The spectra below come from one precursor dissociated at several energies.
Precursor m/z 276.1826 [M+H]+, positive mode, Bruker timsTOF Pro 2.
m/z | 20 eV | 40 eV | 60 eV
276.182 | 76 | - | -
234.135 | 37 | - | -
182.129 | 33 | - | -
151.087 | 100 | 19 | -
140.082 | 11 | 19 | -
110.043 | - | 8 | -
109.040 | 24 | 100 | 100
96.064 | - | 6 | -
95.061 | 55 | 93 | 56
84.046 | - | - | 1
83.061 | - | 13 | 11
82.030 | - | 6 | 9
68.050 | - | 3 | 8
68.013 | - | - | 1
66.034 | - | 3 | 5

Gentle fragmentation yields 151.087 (C8H11N2O+) as the main ion, while stronger fragmentation makes 109.040 (C5H5N2O+) the main ion.
Fragments	234.135 C11H16N5O+; 182.129 C9H16N3O+; 151.087 C8H11N2O+; 140.082 C6H10N3O+; 109.040 C5H5N2O+; 95.061 C5H7N2+; 83.061 C4H7N2+
Formula	C14H21N5O
Smiles	Cc1n[nH]cc1CN(C)C(=O)c1cnn(C(C)C)c1C
